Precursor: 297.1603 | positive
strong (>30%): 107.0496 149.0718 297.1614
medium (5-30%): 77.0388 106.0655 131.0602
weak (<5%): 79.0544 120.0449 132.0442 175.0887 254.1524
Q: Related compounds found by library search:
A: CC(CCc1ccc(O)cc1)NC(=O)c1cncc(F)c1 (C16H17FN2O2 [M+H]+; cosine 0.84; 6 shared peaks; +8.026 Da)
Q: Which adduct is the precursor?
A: [M+H]+
Q: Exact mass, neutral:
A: 296.1525
Q: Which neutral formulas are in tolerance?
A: C11H20N8S (-0.5 ppm), C18H20N2O2 (+1.8 ppm), C8H18F2N8O2 (+3.2 ppm), C15H24N2O2S (-9.5 ppm); 24 CHNOPSFCl formulas within 10 ppm
Q: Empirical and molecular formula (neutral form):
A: C18H20N2O2
Q: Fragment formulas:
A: 149.0718 C8H9N2O+, 131.0602 C8H7N2+, 107.0496 C7H7O+, 106.0655 C7H8N+, 77.0388 C6H5+
Q: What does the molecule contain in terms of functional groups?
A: lactam; phenol; aniline nitrogen; benzene ring
Q: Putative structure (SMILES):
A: c1cc2c(cc1NC(C)CCc1ccc(O)cc1)C(=O)NC2
Q: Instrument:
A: Bruker timsTOF Pro 2
Q: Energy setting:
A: stepped 20/40/60 eV
Q: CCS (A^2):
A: 165.8
